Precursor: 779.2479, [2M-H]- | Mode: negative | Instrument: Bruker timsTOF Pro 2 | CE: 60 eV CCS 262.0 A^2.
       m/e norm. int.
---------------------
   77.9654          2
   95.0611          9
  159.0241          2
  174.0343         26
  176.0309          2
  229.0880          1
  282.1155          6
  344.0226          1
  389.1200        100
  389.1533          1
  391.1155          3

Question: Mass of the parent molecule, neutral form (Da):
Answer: 390.1274
Question: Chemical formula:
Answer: C17H19FN6O2S
Question: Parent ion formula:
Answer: C34H37F2N12O4S2-
Question: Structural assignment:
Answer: c1cc(-c2nnc3n2CC(NS(=O)(=O)c2cnn(CC)c2)CC3)ccc1F
Question: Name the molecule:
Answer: 1-ethyl-N-[3-(4-fluorophenyl)-5H,6H,7H,8H-[1,2,4]triazolo[4,3-a]pyridin-6-yl]-1H-pyrazole-4-sulfonamide
